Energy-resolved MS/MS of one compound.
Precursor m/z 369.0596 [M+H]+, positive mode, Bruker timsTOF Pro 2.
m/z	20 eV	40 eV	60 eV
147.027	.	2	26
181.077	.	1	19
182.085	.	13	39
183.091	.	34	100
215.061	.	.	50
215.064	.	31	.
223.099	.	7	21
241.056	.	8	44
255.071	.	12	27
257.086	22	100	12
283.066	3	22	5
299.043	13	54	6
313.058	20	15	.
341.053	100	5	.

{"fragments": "283.066 C14H11N4OS+, 257.086 C13H13N4S+, 255.071 C13H11N4S+, 241.056 C12H9N4S+", "formula": "C16H12N6OS2", "smiles": "Cn1ccnc1-c1sc(NC(=O)c2cnns2)nc1-c1ccccc1"}
